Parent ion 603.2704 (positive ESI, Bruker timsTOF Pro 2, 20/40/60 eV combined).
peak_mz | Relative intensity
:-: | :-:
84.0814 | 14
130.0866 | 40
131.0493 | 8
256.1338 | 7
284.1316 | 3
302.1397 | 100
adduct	[2M+H]+
formula	C17H19NO4
fragments	302.1397 C17H20NO4+, 256.1338 C16H18NO2+, 131.0493 C9H7O+, 130.0866 C6H12NO2+, 84.0814 C5H10N+
diagnostic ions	84.0814 = tetrahydropyridinium (piperidine type)
groups	carboxylic acid; amide; benzene ring; piperidine; furan
name	1-[3-(1-benzofuran-2-yl)propanoyl]piperidine-2-carboxylic acid
smiles	O=C(O)C1CCCCN1C(=O)CCc1cc2ccccc2o1
